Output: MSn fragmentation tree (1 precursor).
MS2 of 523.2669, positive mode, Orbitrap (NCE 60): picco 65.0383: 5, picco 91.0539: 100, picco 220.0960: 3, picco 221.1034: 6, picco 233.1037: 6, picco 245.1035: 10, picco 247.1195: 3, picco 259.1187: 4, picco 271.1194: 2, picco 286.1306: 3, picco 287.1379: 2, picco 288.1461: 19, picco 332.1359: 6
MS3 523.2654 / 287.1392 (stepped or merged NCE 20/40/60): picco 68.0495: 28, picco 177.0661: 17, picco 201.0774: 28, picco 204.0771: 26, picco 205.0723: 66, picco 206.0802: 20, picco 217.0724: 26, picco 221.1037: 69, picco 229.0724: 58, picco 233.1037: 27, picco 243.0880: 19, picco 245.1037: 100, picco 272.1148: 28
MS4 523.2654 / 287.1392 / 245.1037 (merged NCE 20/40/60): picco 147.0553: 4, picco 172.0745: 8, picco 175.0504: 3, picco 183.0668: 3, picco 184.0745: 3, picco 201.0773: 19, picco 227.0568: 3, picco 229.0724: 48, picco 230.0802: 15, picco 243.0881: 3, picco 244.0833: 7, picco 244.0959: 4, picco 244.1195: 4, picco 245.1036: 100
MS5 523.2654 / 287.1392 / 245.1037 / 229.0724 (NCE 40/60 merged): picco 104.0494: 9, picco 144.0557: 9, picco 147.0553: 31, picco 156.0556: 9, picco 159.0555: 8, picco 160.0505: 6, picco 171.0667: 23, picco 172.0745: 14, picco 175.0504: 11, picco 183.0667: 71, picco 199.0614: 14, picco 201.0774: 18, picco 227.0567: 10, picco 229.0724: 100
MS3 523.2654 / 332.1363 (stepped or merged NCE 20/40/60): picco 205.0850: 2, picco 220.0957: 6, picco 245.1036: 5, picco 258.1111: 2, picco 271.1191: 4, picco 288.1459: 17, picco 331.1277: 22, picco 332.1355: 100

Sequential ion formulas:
C27H35N6O5+, minus C11H16N4O2 gives C16H19N2O3+, minus C2H4N gives C14H15NO3+, minus CH4 gives C13H11NO3+
C27H35N6O5+, minus C12H17NO gives C15H18N5O4+
Question: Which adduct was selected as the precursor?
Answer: [M+H]+
Question: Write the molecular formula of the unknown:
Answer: C27H34N6O5
Question: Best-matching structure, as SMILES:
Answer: COc1cc2nc(N3CCN(C(=O)OCc4ccccc4)C(C(=O)NC(C)(C)C)C3)nc(N)c2cc1OC
